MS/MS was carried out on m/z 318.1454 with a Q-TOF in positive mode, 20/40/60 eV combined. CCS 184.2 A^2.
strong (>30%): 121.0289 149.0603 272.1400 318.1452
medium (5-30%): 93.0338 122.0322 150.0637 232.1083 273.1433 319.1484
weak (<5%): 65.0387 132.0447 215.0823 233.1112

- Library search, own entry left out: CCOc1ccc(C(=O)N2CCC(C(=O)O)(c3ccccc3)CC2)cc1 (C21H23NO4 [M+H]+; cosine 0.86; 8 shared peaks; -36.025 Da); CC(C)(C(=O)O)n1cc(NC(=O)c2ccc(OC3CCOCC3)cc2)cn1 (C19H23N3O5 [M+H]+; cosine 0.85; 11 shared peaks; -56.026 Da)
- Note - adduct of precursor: [M+H]+
- Candidate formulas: C16H19N3O4 (+1.8 ppm), C14H24FN3S2 (-4.6 ppm), C13H23N3O4S (-8.8 ppm); 41 CHNOPSFCl formulas within 10 ppm
- Which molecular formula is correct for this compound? C16H19N3O4
- Key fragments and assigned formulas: 272.1400 C15H18N3O2+, 232.1083 C12H14N3O2+, 149.0603 C9H9O2+, 132.0447 C8H6NO+, 121.0289 C7H5O2+, 93.0338 C6H5O+, 65.0387 C5H5+
- Functional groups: carboxylic acid; amide; benzene ring; pyrazole
- Best-matching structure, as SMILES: CCOc1ccc(C(=O)Nc2cnn(C(C)(C)C(=O)O)c2)cc1
